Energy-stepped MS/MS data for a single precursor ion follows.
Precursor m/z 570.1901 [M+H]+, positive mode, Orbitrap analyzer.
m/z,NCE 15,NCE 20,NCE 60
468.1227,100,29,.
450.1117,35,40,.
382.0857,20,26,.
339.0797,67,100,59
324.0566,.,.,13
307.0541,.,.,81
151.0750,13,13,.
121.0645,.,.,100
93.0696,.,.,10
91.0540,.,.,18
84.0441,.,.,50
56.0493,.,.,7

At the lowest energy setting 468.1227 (C23H22N3O6S+) is the base peak; at the highest, 121.0645 (C8H9O+) is.
Major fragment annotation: 468.1227 C23H22N3O6S+, 450.1117 C23H20N3O5S+, 382.0857 C19H16N3O4S+, 151.0750 C9H11O2+, 121.0645 C8H9O+, 91.0540 C7H7+. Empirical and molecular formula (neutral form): C28H31N3O8S. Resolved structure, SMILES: COc1ccccc1C(Cn1c(=O)n(C(C)(C)C(=O)O)c(=O)c2c(C)c(-c3ncco3)sc21)OC1CCOCC1. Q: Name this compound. Firsocostat.
